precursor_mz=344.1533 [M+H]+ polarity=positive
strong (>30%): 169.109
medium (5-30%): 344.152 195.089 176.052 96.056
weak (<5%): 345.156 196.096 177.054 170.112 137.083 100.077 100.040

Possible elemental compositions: C18H27Cl2NO (-2.8 ppm), C17H18FN5O2 (+4.6 ppm), C12H25NO10 (-5.3 ppm); 49 CHNOPSFCl formulas within 10 ppm
What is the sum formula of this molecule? C17H18FN5O2
Seeing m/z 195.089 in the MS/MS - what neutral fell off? C9H8FN
Structural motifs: amide; methoxy; benzene ring; indole; pyrrolidine; aryl fluoride
Inferred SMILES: COC1CC(c2ncn[nH]2)N(C(=O)c2cc3c(C)cc(F)cc3[nH]2)C1
Instrument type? Bruker timsTOF Pro 2
CE: 20 eV
CCS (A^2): 180.9
